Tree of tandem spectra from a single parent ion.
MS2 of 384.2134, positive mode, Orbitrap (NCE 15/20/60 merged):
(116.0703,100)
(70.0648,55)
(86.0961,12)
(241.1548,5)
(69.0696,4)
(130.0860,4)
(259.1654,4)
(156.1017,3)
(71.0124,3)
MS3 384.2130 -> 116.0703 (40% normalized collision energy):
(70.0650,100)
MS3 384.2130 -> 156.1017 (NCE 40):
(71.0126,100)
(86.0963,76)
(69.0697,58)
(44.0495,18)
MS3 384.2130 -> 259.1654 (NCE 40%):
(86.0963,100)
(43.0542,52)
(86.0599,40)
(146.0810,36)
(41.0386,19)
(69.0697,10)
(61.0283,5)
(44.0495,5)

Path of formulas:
C18H30N3O6+ -(C13H20N2O4)-> C5H10NO2+
C18H30N3O6+ -(C10H16N2O4)-> C8H14NO2+
C18H30N3O6+ -(C6H7NO2)-> C12H23N2O4+
Determine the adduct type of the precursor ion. [M+H]+
Formula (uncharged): C18H29N3O6
Structural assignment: CCCNC(=O)C1OC1C(=O)NC(C(=O)N1CCCC1C(=O)O)C(C)CC
